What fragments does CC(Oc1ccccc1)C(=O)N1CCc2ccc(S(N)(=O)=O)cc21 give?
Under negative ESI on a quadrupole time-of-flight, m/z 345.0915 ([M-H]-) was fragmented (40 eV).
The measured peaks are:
Medium (5-30%): 79.9817 [H2NO2S-]	181.0205 [C8H7NO2S-]	133.0779	93.0354 [C6H5O-]	169.0199 [C7H7NO2S-] | Tall (30-100%): 197.0396	196.0310 [C8H8N2O2S-]	195.0238
